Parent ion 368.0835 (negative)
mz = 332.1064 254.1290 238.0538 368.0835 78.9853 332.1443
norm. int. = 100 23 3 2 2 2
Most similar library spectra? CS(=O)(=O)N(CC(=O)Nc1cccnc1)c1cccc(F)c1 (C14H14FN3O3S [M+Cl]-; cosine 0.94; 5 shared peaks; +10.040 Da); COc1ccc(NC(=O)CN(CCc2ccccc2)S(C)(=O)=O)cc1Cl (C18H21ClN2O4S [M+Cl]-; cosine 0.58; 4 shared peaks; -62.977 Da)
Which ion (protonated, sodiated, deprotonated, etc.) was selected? [M+Cl]-
State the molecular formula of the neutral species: C16H19N3O3S
Top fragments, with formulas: 332.1064 C16H18N3O3S-; 254.1290 C15H16N3O-
Neutral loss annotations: ClH (hydrogen chloride) to 332.1064
Assigned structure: Cc1ccc(C)c(N(CC(=O)Nc2cccnc2)S(C)(=O)=O)c1
Which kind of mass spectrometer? Orbitrap ID-X
CE: NCE 15
